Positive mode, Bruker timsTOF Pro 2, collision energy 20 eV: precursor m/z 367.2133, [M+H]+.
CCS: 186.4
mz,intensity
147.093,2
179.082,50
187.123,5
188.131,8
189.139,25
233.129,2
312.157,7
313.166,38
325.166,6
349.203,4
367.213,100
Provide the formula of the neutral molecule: C21H26N4O2
Neutral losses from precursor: H2O (water) to 349.203
Annotation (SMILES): CC1Cc2c(C(=O)N3CCN(CC4CC4)c4ccccc43)n[nH]c2C(C)O1
